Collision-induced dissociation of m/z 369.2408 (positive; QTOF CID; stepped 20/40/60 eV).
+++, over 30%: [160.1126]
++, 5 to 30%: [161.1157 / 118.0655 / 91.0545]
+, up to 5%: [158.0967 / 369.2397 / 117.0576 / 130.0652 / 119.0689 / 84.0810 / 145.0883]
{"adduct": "[M+H]+", "formula": "C20H28N6O", "smiles": "CN(Cc1ccccc1N1CCCC1)C(=O)c1cn(C2CCNCC2)nn1", "name": "N-methyl-1-(piperidin-4-yl)-N-{[2-(pyrrolidin-1-yl)phenyl]methyl}-1H-1,2,3-triazole-4-carboxamide"}
